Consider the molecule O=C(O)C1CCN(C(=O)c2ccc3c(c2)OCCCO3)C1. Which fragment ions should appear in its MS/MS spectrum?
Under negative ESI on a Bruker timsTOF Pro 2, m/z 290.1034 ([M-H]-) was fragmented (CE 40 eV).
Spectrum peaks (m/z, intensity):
246.1123 19 C14H16NO3-
218.0846 3
217.0834 4
204.0651 4 C11H10NO3-
192.0662 39 C10H10NO3-
149.0607 100 C9H9O2-
133.0165 10 C7H3NO2-
119.0496 10 C8H7O-
108.0199 24 C6H4O2-
105.0339 10 C7H5O-
93.0339 6 C6H5O-
77.0395 8 C6H5-
